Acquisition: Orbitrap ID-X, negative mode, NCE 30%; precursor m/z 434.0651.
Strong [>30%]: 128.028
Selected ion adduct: [M-H]-
Mass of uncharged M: 435.0728
Neutral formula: C18H22BrN5OS
Precursor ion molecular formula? C18H21BrN5OS-
Predicted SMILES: CCc1nc2sc(C(c3cccc(Br)c3)N3CCN(C)CC3)c(O)n2n1
